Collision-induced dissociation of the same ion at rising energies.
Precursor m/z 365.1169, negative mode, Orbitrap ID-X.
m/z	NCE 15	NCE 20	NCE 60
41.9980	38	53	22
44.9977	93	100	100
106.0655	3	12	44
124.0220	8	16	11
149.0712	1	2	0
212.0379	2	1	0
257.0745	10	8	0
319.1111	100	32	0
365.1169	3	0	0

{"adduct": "[M+HCOO]-", "fragments": "319.1111 C16H19N2O3S-; 257.0745 C14H13N2OS-; 124.0220 C6H6NS-; 106.0655 C7H8N-; 41.9980 CNO-", "formula": "C16H20N2O3S", "smiles": "Cc1ccccc1NC(=O)NCC(OCCO)c1cccs1"}
